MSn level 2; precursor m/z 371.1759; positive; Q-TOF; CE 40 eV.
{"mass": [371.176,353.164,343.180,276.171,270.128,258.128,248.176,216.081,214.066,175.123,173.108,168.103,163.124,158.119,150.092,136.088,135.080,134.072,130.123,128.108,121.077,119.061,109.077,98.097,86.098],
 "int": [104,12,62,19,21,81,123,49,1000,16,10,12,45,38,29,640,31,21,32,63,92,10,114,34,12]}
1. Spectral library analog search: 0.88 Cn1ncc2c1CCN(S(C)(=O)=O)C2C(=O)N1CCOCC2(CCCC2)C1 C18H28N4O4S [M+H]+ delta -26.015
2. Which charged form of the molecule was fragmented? [M+H]+
3. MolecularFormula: C16H26N4O4S
4. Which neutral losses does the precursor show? CO (carbon monoxide) to 343.180
5. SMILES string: CC1(C)CN(C(=O)C2c3cnn(C)c3CCN2S(C)(=O)=O)CCCO1
